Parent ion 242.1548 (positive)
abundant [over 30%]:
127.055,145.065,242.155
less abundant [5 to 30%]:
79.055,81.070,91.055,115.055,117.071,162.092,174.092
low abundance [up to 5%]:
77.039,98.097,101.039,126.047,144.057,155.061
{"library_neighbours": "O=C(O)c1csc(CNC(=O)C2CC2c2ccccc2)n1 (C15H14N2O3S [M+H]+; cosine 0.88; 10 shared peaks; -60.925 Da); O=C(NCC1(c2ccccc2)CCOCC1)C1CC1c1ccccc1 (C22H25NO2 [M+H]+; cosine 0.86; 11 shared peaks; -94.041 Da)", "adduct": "[M+H-CH3OH]+", "formula": "C17H23NO2", "fragments": "174.092 C11H12NO+; 162.092 C10H12NO+; 145.065 C10H9O+; 127.055 C10H7+; 117.071 C9H9+; 115.055 C9H7+; 91.055 C7H7+; 81.070 C6H9+", "diagnostic_ions": "91.055 = benzyl/tropylium, 77.039 = phenyl", "smiles": "COC1(CCNC(=O)C2CC2c2ccccc2)CCC1", "name": "(1S,2S)-N-[2-(1-methoxycyclobutyl)ethyl]-2-phenylcyclopropane-1-carboxamide", "instrument": "Bruker timsTOF Pro 2", "collision_energy": "20/40/60 eV combined", "ccs": "171.2"}
